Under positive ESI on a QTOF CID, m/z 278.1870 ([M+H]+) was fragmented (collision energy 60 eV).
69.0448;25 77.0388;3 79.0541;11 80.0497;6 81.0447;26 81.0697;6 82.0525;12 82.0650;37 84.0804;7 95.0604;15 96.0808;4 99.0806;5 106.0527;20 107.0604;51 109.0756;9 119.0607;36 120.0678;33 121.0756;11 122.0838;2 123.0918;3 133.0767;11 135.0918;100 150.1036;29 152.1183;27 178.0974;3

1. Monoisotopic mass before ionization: 277.1790
2. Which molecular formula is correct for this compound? C15H23N3O2
3. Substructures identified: amide, piperidine, imidazole
4. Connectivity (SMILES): CC1OCCCC1C(=O)N1CCC(c2ncc[nH]2)CC1
